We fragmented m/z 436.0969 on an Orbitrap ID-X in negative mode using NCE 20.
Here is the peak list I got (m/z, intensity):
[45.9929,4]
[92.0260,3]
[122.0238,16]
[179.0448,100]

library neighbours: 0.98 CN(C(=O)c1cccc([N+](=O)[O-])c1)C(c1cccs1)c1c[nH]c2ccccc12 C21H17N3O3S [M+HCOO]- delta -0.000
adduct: [M+HCOO]-
formula: C21H17N3O3S
smiles: c1cccc2[nH]cc(C(c3cccs3)N(C)C(=O)c3ccccc3[N+](=O)[O-])c12
